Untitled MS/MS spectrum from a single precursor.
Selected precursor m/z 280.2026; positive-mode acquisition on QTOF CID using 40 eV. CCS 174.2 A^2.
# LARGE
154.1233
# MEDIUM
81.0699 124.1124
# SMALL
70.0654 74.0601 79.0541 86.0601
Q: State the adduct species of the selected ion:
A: [M+H]+
Q: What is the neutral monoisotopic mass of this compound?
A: 279.1947
Q: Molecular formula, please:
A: C15H25N3O2
Q: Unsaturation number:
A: 5
Q: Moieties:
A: tertiary amine, morpholine
Q: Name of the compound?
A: 9-[(5-tert-butyl-1,3,4-oxadiazol-2-yl)methyl]-6-oxa-9-azaspiro[4.5]decane
Q: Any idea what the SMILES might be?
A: CC(C)(C)c1nnc(CN2CCOC3(CCCC3)C2)o1
